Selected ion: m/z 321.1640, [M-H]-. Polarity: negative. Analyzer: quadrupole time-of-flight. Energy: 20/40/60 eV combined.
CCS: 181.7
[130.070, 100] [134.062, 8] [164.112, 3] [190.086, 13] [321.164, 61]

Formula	C17H26N2O2S
Fragments	190.086 C11H12NO2-; 134.062 C8H8NO-; 130.070 C6H12NS-
Rdbe	6
Smiles	CC1(CNC(=O)NC(CCCO)c2ccccc2)CCCS1
